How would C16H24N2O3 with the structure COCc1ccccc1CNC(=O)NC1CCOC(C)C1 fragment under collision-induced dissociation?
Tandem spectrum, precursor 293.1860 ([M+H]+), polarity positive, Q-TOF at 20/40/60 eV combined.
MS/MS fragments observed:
**above 30% of base peak** 120.081 105.070 261.160
**5-30%** 93.070 91.055 77.039 116.107 152.107 146.060
**below 5%** 79.055 163.087 81.070 135.081 103.055
CCS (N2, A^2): 169.6
